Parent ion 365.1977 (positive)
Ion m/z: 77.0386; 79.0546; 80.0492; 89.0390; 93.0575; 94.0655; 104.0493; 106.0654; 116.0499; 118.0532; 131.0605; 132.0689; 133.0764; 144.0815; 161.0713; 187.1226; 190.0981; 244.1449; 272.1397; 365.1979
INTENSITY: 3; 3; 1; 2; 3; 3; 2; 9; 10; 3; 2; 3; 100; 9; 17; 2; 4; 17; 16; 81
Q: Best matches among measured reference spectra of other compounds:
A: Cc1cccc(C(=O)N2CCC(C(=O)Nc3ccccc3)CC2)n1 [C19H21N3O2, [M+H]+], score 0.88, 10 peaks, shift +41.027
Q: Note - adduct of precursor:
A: [M+H]+
Q: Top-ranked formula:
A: C21H24N4O2
Q: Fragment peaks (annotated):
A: 272.1397 C15H18N3O2+; 244.1449 C14H18N3O+; 161.0713 C9H9N2O+; 133.0764 C8H9N2+; 116.0499 C8H6N+
Q: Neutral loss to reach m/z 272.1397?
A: C6H7N
Q: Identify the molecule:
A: N-phenyl-1-(5,6,7,8-tetrahydro-1,7-naphthyridine-2-carbonyl)piperidine-4-carboxamide
Q: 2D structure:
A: O=C(Nc1ccccc1)C1CCN(C(=O)c2ccc3c(n2)CNCC3)CC1
Q: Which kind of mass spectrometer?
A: Bruker timsTOF Pro 2
Q: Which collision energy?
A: 20/40/60 eV combined
Q: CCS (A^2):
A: 187.2
